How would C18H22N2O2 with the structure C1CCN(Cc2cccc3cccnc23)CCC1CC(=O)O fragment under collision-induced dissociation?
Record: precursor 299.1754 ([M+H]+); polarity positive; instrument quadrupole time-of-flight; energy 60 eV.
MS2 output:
142.066 = 100 [C10H8N+]
141.058 = 28 [C10H7N+]
140.050 = 2 [C10H6N+]
116.050 = 12
115.055 = 30
89.039 = 3
Collision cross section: 168.0
